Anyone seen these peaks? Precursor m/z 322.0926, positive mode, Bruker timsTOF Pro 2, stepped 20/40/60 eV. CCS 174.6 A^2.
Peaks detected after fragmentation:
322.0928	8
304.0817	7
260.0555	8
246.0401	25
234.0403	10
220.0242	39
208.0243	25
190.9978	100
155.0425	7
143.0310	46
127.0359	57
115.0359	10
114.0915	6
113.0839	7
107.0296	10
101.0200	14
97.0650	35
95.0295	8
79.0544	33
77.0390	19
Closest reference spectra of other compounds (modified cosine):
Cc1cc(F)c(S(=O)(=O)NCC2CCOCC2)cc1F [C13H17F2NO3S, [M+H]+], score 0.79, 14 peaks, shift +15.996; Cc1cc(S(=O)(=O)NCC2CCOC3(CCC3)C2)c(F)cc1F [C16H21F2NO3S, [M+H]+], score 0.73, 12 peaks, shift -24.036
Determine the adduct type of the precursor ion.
[M+H]+
Formula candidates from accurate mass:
C15H15NO7 (+1.5 ppm), C13H17F2NO4S (+2.1 ppm), C10H21F2NO4S2 (-8.4 ppm), C13H14F3NO5 (+9.1 ppm); 64 CHNOPSFCl formulas within 10 ppm
Which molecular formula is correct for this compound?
C13H17F2NO4S
Which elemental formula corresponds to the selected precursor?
C13H18F2NO4S+
Which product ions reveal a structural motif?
77.0390 = phenyl
Structure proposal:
Cc1cc(F)c(S(=O)(=O)NCC2CCC(CO)O2)c(F)c1
